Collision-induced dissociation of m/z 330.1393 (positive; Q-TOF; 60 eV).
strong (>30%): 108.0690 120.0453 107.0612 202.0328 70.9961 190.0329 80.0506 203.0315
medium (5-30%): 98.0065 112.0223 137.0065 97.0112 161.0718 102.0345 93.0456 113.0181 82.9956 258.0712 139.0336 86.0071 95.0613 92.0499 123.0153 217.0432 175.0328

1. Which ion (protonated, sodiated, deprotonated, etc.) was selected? [M+H]+
2. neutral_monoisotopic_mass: 329.1310
3. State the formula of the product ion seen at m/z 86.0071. C3H4NS+
4. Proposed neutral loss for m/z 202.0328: C5H12N4
5. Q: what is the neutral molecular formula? C16H19N5OS
6. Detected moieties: primary amine; benzene ring; thiazole
7. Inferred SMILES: C(CN)n1cc(-c2csc(-c3ccccc3OCCC)n2)nn1
